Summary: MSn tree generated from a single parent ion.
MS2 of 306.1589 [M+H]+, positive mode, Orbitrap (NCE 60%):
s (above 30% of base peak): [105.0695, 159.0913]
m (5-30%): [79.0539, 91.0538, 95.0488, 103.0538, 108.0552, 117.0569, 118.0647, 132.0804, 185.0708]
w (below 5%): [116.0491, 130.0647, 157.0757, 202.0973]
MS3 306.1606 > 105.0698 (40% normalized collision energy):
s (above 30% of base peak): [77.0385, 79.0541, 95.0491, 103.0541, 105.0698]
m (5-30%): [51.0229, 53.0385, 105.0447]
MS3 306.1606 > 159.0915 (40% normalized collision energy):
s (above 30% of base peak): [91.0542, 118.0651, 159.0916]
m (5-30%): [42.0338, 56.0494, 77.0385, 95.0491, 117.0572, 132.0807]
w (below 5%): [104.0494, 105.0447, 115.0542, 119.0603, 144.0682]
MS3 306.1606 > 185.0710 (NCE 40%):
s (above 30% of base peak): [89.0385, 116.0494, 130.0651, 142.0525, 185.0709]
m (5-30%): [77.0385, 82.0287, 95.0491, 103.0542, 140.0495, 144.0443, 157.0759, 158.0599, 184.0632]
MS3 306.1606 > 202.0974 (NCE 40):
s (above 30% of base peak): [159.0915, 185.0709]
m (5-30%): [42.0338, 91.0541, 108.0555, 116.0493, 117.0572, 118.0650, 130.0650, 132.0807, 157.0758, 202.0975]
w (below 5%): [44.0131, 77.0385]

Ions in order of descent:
C19H20N3O+ -(C11H11N3O)-> C8H9+
C19H20N3O+ -(C9H9NO)-> C10H11N2+
C19H20N3O+ -(C8H11N)-> C11H9N2O+
C19H20N3O+ -(C8H8)-> C11H12N3O+
Formula: C19H19N3O
Smiles: Cc1cc(C(=O)NC(C)c2ccccc2)n(-c2ccccc2)n1
